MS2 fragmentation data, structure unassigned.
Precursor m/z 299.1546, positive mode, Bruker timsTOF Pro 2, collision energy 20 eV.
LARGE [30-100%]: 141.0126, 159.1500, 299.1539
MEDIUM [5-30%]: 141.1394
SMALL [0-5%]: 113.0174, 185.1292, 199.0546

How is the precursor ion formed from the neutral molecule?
[M+H]+
Proposed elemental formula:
C13H22N4O2S
Give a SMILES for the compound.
CNc1ncc(C(=O)N2CCN(CC(C)O)CC2C)s1
